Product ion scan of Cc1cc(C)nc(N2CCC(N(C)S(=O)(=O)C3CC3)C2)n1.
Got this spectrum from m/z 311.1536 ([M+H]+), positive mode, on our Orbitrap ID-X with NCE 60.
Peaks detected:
x=70.065 | rel=18.3 | ion=C4H8N+;
x=96.044 | rel=6.4;
x=108.068 | rel=25.1 | ion=C6H8N2+;
x=109.076 | rel=14.4 | ion=C6H9N2+;
x=124.087 | rel=6.4 | ion=C6H10N3+;
x=125.071 | rel=21.9;
x=136.087 | rel=46.8 | ion=C7H10N3+;
x=137.095 | rel=41.9 | ion=C7H11N3+;
x=147.092 | rel=7.8 | ion=C9H11N2+;
x=148.087 | rel=16.1 | ion=C8H10N3+;
x=150.103 | rel=16.3 | ion=C8H12N3+;
x=159.092 | rel=9.0 | ion=C10H11N2+;
x=161.095 | rel=26.3 | ion=C9H11N3+;
x=162.103 | rel=18.4 | ion=C9H12N3+;
x=174.103 | rel=18.1 | ion=C10H12N3+;
x=176.118 | rel=100.0 | ion=C10H14N3+
